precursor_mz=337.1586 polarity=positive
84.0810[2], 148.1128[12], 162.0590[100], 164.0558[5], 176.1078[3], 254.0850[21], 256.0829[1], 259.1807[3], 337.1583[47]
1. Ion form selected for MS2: [M+H]+
2. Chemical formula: C17H24N2O3S
3. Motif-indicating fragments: 84.0810 = tetrahydropyridinium (piperidine type)
4. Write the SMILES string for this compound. CS(=O)(=O)N1CCCCC1C(=O)N1CCC(c2ccccc2)C1
5. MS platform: Bruker timsTOF Pro 2
6. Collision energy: 20 eV
7. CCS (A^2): 178.4
